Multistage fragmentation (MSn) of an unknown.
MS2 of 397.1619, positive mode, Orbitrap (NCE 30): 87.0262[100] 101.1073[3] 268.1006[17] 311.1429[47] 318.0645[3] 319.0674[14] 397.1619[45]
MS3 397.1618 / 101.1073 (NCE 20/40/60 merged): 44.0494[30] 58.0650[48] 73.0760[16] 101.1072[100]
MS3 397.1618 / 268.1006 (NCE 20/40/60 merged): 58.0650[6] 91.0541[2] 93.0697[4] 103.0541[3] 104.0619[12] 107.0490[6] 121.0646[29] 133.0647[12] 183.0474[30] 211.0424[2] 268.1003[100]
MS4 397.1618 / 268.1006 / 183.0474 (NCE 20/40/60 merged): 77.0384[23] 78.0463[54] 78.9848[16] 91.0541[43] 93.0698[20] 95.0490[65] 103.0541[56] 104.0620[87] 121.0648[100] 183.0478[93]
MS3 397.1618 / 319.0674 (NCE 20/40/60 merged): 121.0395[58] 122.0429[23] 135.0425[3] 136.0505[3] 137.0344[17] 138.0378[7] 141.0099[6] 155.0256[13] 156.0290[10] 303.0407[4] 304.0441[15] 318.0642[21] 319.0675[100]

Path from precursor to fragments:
C19H29N2O3S2+, minus C14H16O3S2 gives C5H13N2+
C19H29N2O3S2+, minus C6H11NS gives C13H18NO3S+, minus C4H7NO gives C9H11O2S+
The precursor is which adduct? [M+H]+. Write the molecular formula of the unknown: C19H28N2O3S2. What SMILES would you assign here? CS(=O)(=O)c1ccc(CCC(=O)N2CCCN(C3CCSC3)CC2)cc1. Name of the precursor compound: 3-(4-methanesulfonylphenyl)-1-[4-(thiolan-3-yl)-1,4-diazepan-1-yl]propan-1-one.
